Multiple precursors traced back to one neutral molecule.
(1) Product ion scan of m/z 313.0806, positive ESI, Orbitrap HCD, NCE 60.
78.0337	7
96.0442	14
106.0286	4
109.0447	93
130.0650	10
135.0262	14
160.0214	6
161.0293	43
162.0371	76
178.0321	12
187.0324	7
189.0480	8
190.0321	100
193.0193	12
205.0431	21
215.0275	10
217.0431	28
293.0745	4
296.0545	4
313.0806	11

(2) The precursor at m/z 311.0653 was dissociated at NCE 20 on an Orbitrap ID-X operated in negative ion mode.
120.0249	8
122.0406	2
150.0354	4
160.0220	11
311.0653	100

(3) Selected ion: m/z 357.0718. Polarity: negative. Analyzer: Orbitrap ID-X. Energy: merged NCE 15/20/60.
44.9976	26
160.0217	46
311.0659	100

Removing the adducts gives 312.0733 from 313.0806 as [M+H]+, 312.0726 from 311.0653 as [M-H]-, 312.0736 from 357.0718 as [M+HCOO]-.
Q: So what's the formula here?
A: C17H13FN2OS
Q: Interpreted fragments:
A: from the [M-H]- precursor, 160.0220 C9H6NS-
Q: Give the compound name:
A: N-[(4-FLUOROPHENYL)METHYL]-6-(THIOPHEN-3-YL)PYRIDINE-3-CARBOXAMIDE
Q: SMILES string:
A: O=C(NCc1ccc(F)cc1)c1ccc(-c2ccsc2)nc1
